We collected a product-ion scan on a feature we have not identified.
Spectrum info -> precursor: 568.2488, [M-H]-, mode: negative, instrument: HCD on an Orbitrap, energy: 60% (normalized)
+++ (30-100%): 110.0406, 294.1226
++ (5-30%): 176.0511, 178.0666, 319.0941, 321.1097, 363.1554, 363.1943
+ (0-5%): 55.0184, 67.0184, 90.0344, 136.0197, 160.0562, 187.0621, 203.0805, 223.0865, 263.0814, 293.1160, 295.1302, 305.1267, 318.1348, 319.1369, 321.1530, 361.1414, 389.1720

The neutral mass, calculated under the [M-H]- assumption, is 568.2488 + 1.0073 = 569.2561 Da.
Elemental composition C31H32FN7O3 (+1.8 ppm, RDBE 19), picked from 193 formulas within 5 ppm.
What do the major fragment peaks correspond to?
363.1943 C20H23N6O-, loss of C11H8FNO2
361.1414 C19H17N6O2-, loss of C12H14FNO
321.1097 C16H13N6O2-, loss of C15H18FNO
319.0941 C16H11N6O2-, loss of C15H20FNO
110.0406 C6H5FN-, loss of C25H26N6O3
Explained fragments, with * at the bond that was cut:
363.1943 *Nc1ccc(Nc2ncc3cc(C(=O)N(C)C)n(C4CCCC4)c3n2)cc1
361.1414 *n1c(C(=O)N(C)C)cc2cnc(Nc3ccc(NC(=O)C4(*)CC4)cc3)nc21
321.1097 *C(=O)Nc1ccc(Nc2ncc3cc(C(=O)N(C)C)n(*)c3n2)cc1
319.0941 *C(=O)Nc1ccc(Nc2ncc3cc(C(=O)N(C)C)n(*)c3n2)cc1
Which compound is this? CDK9-IN-8, C31H32FN7O3, SMILES CN(C)C(=O)c1cc2cnc(Nc3ccc(NC(=O)C4(C(=O)Nc5ccc(F)cc5)CC4)cc3)nc2n1C1CCCC1.
